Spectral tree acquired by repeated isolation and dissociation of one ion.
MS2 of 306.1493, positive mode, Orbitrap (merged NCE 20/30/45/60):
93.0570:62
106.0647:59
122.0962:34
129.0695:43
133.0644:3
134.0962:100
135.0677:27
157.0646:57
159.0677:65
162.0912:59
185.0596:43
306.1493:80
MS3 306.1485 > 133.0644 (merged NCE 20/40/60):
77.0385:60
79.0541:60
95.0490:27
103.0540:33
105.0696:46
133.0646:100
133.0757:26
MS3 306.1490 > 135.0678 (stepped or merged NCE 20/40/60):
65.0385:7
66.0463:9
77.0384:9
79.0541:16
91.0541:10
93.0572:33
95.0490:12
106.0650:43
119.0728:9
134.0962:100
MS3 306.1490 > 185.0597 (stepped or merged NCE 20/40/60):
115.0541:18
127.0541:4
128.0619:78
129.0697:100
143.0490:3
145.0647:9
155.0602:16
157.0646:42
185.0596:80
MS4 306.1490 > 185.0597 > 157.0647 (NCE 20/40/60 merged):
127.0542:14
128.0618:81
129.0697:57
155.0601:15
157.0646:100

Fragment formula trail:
C20H20NO2+ -(C11H11NO)-> C9H9O+
C20H20NO2+ -(C12H11O)-> C8H9NO+
C20H20NO2+ -(C8H11N)-> C12H9O2+ -(CO)-> C11H9O+
adduct: [M+H]+
formula: C20H19NO2
smiles: CCN(C(=O)COc1ccc2ccccc2c1)c1ccccc1
